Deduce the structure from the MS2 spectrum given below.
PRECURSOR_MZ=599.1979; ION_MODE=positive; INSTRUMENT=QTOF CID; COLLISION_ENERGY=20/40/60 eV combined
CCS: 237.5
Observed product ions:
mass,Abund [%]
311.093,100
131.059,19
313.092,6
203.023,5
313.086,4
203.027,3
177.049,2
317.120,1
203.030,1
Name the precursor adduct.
[2M+Na]+
Write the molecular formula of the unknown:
C14H16N4OS
Annotation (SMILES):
CCSc1ccc(NC(=O)NCc2ccccn2)cn1
